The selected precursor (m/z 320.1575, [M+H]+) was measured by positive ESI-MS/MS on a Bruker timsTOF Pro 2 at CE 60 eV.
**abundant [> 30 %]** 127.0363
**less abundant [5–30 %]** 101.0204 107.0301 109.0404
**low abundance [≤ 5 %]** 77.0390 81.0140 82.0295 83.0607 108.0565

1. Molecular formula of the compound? C17H19F2N3O
2. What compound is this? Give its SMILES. Cn1cc(C(=O)N(Cc2cc(F)ccc2F)C2CCCC2)cn1
3. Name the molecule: N-cyclopentyl-N-[(2,5-difluorophenyl)methyl]-1-methyl-1H-pyrazole-4-carboxamide
